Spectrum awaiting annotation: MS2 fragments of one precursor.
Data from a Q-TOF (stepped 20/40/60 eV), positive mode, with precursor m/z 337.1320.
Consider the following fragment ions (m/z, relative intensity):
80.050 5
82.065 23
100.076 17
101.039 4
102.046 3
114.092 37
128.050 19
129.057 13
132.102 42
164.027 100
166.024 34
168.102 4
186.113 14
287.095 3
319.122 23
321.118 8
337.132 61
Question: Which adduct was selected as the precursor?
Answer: [M+H]+
Question: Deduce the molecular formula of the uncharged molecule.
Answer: C17H21ClN2O3
Question: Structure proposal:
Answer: COC1CC(CO)N(C(=O)CCn2ccc3cc(Cl)ccc32)C1
